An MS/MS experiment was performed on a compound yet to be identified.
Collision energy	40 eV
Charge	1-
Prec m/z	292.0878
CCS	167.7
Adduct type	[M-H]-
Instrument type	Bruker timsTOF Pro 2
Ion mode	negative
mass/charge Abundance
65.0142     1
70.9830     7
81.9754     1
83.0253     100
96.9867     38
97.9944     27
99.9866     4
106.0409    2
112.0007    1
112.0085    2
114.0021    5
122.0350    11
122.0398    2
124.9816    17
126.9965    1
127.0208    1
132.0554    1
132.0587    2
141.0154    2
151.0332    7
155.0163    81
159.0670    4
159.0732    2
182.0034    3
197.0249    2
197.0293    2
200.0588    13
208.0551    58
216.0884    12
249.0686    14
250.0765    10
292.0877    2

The [M-H]- assignment implies a neutral mass of 292.0878 + 1.0073 = 293.0951 Da.
Taking C12H15N5O2S from the 35 candidates at 10 ppm (+1.5 ppm error, RDBE 8).
Candidate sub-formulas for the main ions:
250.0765 C10H12N5OS-, loss of ketene (C2H2O)
182.0034 C6H4N3O2S-, loss of C6H10N2
124.9816 C4HN2OS-, loss of C8H13N3O
114.0021 C4H4NOS-, loss of C8H10N4O
97.9944 C3H2N2S-, loss of C9H12N3O2
96.9867 C3HN2S-, loss of C9H13N3O2
Q: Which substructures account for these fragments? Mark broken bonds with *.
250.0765 *Nc1nc(C(=O)N(C)Cc2cnn(C)c2)cs1
114.0021 *C(=O)c1csc(*)n1
97.9944 *Nc1nc(*)cs1
96.9867 *Nc1nc(*)cs1
Confirmed: CC(=O)Nc1nc(C(=O)N(C)Cc2cnn(C)c2)cs1 (C12H15N5O2S).
